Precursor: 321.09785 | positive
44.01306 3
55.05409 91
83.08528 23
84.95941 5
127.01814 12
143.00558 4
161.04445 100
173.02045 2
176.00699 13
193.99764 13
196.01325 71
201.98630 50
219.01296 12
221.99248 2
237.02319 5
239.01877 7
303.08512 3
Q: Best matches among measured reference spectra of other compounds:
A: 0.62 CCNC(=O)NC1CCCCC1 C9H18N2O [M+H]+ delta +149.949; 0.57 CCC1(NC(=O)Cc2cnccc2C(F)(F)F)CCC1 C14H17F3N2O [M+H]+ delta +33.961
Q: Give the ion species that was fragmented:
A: [M+H]+
Q: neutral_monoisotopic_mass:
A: 320.0903
Q: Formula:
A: C14H16ClF3N2O
Q: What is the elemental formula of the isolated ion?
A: C14H17ClF3N2O+
Q: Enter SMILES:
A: O=C(Nc1ccc(Cl)c(C(F)(F)F)c1)NC1CCCCC1
Q: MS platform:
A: Orbitrap ID-X
Q: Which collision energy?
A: NCE 60
